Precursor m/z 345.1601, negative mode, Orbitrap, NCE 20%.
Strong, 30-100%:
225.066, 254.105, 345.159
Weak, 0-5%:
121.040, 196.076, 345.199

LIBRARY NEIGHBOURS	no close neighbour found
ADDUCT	[M-H]-
NEUTRAL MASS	346.1681
CANDIDATE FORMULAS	C14H26N4O4S (-0.3 ppm), C22H22N2O2 (-2.2 ppm), C11H24F2N4O6 (+2.8 ppm), C16H28Cl2N4 (-5.0 ppm); 27 CHNOPSFCl formulas within 5 ppm
FORMULA	C22H22N2O2
FRAGMENTS	254.105 C15H14N2O2-; 225.066 C13H9N2O2-; 121.040 C6H5N2O-
GROUPS	amide; benzene ring; pyridine
SMILES	CCOc1ccc(C(Cc2ccccc2)NC(=O)c2ccncc2)cc1
